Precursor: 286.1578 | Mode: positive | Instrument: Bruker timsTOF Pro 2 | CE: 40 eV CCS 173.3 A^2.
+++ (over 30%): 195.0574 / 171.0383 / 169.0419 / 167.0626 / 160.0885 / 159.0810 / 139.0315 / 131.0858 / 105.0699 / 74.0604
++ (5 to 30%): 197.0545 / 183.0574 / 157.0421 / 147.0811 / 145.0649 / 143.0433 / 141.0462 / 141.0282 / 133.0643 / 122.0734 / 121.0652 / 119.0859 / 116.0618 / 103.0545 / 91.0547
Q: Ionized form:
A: [M+H]+
Q: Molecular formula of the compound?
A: C15H24ClNO2
Q: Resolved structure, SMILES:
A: C(Oc1cc(C)c(Cl)c(C)c1)C(O)CNC(C)(C)C
Q: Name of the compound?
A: 1-(tert-butylamino)-3-(4-chloro-3,5-dimethylphenoxy)propan-2-ol
